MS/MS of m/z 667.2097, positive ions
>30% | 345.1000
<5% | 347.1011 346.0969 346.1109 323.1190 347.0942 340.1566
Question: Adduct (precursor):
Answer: [2M+Na]+
Question: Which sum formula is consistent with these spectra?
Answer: C14H18N4O3S
Question: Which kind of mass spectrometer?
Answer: Bruker timsTOF Pro 2
Question: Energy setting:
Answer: 20 eV
Question: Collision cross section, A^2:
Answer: 232.9
